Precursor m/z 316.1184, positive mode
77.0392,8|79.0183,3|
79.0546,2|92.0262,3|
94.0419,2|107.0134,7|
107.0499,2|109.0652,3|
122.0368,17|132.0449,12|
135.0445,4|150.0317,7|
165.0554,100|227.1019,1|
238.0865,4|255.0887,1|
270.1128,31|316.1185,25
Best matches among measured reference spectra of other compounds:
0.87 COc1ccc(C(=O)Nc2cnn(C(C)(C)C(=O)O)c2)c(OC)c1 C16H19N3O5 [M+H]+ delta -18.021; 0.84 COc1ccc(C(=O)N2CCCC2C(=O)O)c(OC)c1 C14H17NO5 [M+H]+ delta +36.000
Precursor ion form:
[M+H]+
What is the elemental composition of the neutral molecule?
C17H17NO5
Interpreted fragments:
270.1128 C16H16NO3+; 165.0554 C9H9O3+; 122.0368 C7H6O2+
Losses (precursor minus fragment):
CH2O2 (formic acid (or H2O + CO)) to 270.1128
Structure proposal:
COc1cc(OC)ccc1C(=O)Nc1cccc(CC(=O)O)c1
MS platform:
Bruker timsTOF Pro 2
Which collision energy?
stepped 20/40/60 eV
CCS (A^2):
173.1
